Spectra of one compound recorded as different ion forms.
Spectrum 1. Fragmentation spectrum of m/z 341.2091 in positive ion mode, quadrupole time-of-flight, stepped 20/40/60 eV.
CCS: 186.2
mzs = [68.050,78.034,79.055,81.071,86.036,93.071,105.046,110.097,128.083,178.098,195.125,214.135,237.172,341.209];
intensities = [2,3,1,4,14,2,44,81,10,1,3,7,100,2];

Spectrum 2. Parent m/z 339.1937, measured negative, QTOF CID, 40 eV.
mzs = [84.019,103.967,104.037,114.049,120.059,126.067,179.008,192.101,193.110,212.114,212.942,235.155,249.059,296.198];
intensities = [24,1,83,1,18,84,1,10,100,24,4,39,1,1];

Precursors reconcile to 340.2018 from 341.2091 as [M+H]+, 340.2010 from 339.1937 as [M-H]-.
Formula: C18H24N6O
Fragments: from the [M+H]+ precursor, 237.172 C12H21N4O+; 128.083 C5H10N3O+; 110.097 C7H12N+; 105.046 C6H5N2+; 86.036 C2H4N3O+
Smiles: CC(C)n1c(C2C(C3CC3)CCN2Cc2cc(C#N)c[nH]2)n[nH]c1=O
